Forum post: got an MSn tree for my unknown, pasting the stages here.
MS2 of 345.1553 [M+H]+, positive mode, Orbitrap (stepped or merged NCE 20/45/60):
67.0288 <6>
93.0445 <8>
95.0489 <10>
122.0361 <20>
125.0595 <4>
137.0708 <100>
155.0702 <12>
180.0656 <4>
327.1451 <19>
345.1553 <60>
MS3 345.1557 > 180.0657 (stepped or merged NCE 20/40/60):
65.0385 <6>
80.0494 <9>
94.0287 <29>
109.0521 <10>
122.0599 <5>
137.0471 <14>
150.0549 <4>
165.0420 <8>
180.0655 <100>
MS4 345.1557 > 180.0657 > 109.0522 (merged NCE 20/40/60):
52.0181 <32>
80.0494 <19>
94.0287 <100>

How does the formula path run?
C17H21N4O4+ -(C8H11N3O)-> C9H10NO3+ -(C3H3O2)-> C6H7NO+
Formula	C17H20N4O4
Smiles	COc1cc(NC(=O)c2cc(N3CCOCC3)ncn2)cc(OC)c1
